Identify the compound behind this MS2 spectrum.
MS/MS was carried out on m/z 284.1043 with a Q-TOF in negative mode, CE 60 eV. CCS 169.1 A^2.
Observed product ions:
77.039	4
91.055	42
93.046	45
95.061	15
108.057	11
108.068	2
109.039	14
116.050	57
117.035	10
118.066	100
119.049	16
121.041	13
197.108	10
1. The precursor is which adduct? [M-H]-
2. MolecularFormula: C15H15N3O3
3. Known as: (2R)-2-[(2-methylpyrimidin-4-yl)formamido]-3-phenylpropanoic acid
4. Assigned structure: Cc1nccc(C(=O)NC(Cc2ccccc2)C(=O)O)n1
